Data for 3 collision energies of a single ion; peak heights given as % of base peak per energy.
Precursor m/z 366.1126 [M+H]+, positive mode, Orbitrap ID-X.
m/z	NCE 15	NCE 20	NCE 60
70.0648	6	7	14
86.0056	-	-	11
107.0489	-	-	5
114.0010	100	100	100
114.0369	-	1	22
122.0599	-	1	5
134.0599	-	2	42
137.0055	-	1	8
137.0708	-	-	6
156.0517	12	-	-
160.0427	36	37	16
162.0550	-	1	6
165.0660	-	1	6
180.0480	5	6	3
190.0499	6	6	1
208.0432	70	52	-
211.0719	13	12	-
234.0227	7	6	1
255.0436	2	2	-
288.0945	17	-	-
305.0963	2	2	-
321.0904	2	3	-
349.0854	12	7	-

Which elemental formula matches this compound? C16H19N3O5S. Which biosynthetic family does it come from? Amino acids and Peptides > β-lactams. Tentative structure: CC1(C)SC2C(NC(=O)C(N)c3ccc(O)cc3)C(=O)N2C1C(=O)O. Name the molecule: amoxicillin.
